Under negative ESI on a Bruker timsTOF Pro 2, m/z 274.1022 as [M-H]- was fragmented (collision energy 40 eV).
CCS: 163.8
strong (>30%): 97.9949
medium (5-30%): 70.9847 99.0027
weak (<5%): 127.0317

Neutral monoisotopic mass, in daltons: 275.1092. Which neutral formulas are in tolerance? C14H17N3OS (+0.9 ppm), C11H18FN3O2S (-3.3 ppm), C9H17F4N3S (+5.6 ppm), C6H16ClF2N7O (+7.9 ppm); 25 CHNOPSFCl formulas within 10 ppm. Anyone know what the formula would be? C14H17N3OS. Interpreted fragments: 99.0027 C3H3N2S-; 97.9949 C3H2N2S-. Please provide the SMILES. c1ccccc1C(C)NC(=O)C(C)Sc1ncc[nH]1.
